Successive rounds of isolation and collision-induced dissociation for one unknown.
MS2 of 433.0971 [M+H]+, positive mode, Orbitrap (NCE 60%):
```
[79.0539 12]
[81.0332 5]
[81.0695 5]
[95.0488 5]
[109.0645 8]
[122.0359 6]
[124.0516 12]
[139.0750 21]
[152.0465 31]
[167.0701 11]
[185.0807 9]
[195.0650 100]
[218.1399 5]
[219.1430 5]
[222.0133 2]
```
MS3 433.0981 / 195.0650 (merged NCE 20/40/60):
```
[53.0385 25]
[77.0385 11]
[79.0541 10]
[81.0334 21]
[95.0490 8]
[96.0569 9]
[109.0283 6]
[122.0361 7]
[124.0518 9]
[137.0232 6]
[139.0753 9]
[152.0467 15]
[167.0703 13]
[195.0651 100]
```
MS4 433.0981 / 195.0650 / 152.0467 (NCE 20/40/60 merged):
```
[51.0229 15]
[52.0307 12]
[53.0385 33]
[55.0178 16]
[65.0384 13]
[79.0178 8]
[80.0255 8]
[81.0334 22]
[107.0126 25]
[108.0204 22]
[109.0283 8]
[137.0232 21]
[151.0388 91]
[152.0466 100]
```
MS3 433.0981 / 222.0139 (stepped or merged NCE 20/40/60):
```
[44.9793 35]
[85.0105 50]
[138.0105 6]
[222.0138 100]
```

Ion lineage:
C21H22ClN2O4S+, minus C11H11ClN2S gives C10H11O4+, minus C2H3O gives C8H8O3+
C21H22ClN2O4S+, minus C10H13NO4 gives C11H9ClNS+
Question: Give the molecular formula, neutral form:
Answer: C21H21ClN2O4S
Question: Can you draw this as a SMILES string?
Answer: COc1cc(C(=O)NCCc2csc(-c3ccc(Cl)cc3)n2)cc(OC)c1OC
